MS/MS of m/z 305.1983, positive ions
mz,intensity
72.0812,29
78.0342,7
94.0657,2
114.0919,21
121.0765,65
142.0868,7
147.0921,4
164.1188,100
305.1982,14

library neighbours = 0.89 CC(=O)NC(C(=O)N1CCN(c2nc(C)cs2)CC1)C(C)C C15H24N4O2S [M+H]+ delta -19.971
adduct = [M+H]+
formula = C16H24N4O2
precursor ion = C16H25N4O2+
fragments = 164.1188 C9H14N3+; 121.0765 C7H9N2+; 72.0812 C4H10N+
smiles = CC(=O)NC(C(=O)N1CCN(c2ccccn2)CC1)C(C)C
name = N-{3-methyl-1-oxo-1-[4-(pyridin-2-yl)piperazin-1-yl]butan-2-yl}acetamide
instrument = Bruker timsTOF Pro 2
collision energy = 20/40/60 eV combined
ccs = 167.3
